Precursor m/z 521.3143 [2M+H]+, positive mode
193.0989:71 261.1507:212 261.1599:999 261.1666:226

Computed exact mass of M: 260.1525. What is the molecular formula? C15H20N2O2. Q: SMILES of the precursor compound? CC(=O)Nc1cccc(C(=O)NC2(C)CCC2)c1C. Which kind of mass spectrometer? Bruker timsTOF Pro 2. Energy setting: 20 eV. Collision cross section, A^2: 223.0.
